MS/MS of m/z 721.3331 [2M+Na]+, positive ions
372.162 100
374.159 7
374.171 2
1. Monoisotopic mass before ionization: 349.1712
2. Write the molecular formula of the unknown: C19H27NO3S
3. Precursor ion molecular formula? C38H54N2NaO6S2+
4. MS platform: Bruker timsTOF Pro 2
5. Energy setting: 20 eV
6. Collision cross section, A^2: 264.5
